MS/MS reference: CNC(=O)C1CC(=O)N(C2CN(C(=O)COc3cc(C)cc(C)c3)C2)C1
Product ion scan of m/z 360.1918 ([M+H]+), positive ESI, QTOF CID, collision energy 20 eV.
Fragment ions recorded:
{"mz": [126.056, 135.081, 155.082, 169.098, 181.097, 199.108, 218.118, 360.192],
 "intensity": [15, 10, 27, 18, 92, 16, 17, 100],
 "assignment": ["C6H8NO2+", "C9H11O+", "C7H11N2O2+", "C8H13N2O2+", "C9H13N2O2+", "C9H15N2O3+", "C13H16NO2+", "C19H26N3O4+"]}
